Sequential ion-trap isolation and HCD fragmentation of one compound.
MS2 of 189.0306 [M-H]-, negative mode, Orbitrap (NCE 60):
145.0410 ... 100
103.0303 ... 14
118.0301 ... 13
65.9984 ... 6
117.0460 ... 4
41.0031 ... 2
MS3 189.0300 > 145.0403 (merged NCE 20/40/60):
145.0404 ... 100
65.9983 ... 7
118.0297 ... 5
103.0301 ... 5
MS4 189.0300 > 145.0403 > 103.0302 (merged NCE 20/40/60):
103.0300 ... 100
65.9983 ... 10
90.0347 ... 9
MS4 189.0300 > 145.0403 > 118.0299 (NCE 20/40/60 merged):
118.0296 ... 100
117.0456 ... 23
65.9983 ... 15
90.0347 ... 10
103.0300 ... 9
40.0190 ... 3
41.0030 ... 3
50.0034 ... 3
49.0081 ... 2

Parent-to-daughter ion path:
C9H5N2O3- -(CO2)-> C8H5N2O- -(C2H2O)-> C6H3N2-
C9H5N2O3- -(CO2)-> C8H5N2O- -(CHN)-> C7H4NO-
Formula: C9H6N2O3
Class: Diazanaphthalenes
Smiles: O=C(O)c1c[nH]c2ccncc2c1=O
Name: 4-HYDROXY-1,6-NAPHTHYRIDINE-3-CARBOXYLIC ACID
